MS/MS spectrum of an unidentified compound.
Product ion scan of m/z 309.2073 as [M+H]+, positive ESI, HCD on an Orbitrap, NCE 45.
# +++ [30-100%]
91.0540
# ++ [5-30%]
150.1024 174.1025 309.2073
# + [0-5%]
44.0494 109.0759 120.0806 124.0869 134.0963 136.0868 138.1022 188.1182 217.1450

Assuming [M+H]+, subtracting the adduct gives 309.2073 - 1.0073 = 308.2000 Da for the neutral.
8 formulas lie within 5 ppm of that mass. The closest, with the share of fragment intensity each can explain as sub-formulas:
C19H24N4 -0.2 ppm, 100%
C16H25FN4O -3.9 ppm, 100%
C18H28O4 +4.1 ppm, 63%
Fragment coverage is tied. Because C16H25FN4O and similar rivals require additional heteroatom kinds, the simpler C19H24N4 is chosen (-0.2 ppm; RDBE 10).
Key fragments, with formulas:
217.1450 C12H17N4+, loss of toluene (C7H8)
174.1025 C10H12N3+, loss of C9H13N
150.1024 C8H12N3+, loss of C11H13N
109.0759 C6H9N2+, loss of C13H16N2
91.0540 C7H7+, loss of C12H18N4; benzyl/tropylium
44.0494 C2H6N+, loss of C17H19N3
Annotation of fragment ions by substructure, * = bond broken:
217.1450 *N1CC2CN(c3nc(C)cc(C)n3)CC2C1
174.1025 *C1CN(c2nc(C)cc(C)n2)CC1*
150.1024 *CN(C*)c1nc(C)cc(C)n1
109.0759 *c1nc(C)cc(C)n1
This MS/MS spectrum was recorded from Cc1cc(C)nc(N2CC3CN(Cc4ccccc4)CC3C2)n1, which has the formula C19H24N4.
Any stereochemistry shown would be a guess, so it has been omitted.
